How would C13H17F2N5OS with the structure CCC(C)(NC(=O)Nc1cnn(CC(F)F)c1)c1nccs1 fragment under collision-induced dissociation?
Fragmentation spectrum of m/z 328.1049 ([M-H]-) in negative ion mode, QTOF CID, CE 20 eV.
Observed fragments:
strong (>30%): 146.0538 328.1052
medium (5-30%): 138.0377 181.0439 243.1060 83.9906 172.0319
weak (<5%): 81.0338
Collision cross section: 177.7
